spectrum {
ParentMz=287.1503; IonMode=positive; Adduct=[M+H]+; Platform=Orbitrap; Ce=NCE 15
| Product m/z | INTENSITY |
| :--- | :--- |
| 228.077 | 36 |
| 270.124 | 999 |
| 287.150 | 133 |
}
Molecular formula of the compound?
C15H18N4O2
Annotate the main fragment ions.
270.124 C15H16N3O2+, 228.077 C12H10N3O2+
Key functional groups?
amide; benzene ring; pyrazole
Inferred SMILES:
Cc1ccc(C(N)=O)cc1NC(=O)c1cnn(C(C)C)c1
